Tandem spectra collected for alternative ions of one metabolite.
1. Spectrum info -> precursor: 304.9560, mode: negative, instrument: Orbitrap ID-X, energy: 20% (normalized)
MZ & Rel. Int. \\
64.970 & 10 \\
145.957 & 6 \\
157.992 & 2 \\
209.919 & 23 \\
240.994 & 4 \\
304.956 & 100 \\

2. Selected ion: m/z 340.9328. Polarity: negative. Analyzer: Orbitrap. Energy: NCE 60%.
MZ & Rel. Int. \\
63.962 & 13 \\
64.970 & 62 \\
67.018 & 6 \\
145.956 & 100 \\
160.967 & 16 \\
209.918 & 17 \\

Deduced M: 305.9633 from 304.9560 as [M-H]-, 305.9634 from 340.9328 as [M+Cl]-.
Formula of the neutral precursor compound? C10H8Cl2N2O3S. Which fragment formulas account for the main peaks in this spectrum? from the [M-H]- precursor, 209.919 C5H2Cl2NO2S-, 145.957 C5H2Cl2N-, 64.970 HO2S-. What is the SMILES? O=S(=O)(NCc1ccco1)c1cnc(Cl)c(Cl)c1. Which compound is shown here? 5,6-dichloro-N-(furan-2-ylmethyl)pyridine-3-sulfonamide.
